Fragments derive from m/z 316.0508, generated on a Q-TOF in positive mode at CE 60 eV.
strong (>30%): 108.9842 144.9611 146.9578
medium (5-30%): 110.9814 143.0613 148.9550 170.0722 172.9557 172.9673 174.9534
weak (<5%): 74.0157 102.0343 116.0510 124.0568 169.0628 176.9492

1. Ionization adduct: [M+H]+
2. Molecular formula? C14H15Cl2NO3
3. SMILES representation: O=C(O)CC1CCN(C(=O)c2ccc(Cl)c(Cl)c2)CC1
